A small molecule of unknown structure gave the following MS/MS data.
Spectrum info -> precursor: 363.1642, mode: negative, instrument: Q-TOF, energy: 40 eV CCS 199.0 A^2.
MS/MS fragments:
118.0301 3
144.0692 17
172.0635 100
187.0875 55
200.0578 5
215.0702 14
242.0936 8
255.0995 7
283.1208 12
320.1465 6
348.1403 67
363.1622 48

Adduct [M-H]- -> M = 363.1642 + 1.0073 = 364.1715 Da
Of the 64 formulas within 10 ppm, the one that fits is C18H22F2N4O2 (+1.1 ppm, RDBE 9).
Diagnostic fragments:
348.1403 C17H18F2N4O2-, loss of a methyl radical (CH3)
283.1208 C15H15N4O2-, loss of C3H6F2
242.0936 C13H12N3O2-, loss of C5H9F2N
200.0578 C11H8N2O2-, loss of C7H13F2N2
187.0875 C11H11N2O-, loss of C7H10F2N2O
172.0635 C10H8N2O-, loss of C8H13F2N2O
144.0692 C9H8N2-, loss of C9H13F2N2O2
Fragments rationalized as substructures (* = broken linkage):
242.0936 *C(*)NC(=O)c1nc(-c2cccc(OC)c2)[nH]c1C
187.0875 *c1nc(-c2cccc(OC)c2)[nH]c1C
Solution: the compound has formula C18H22F2N4O2 and SMILES COc1cccc(-c2nc(C(=O)NC3CCN(CC(F)F)C3)c(C)[nH]2)c1.
